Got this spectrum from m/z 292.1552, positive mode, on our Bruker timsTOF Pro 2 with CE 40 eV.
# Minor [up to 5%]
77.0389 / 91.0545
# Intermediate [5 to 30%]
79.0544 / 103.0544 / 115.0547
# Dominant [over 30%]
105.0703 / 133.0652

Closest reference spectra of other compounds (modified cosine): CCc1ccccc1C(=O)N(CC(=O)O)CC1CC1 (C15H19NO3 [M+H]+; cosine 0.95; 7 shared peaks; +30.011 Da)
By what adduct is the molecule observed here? [M+H]+
Neutral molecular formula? C16H21NO4
Annotated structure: C(NC(=O)c1ccccc1CC)C1(C(=O)O)CCOCC1
Library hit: 4-{[(2-ethylphenyl)formamido]methyl}oxane-4-carboxylic acid
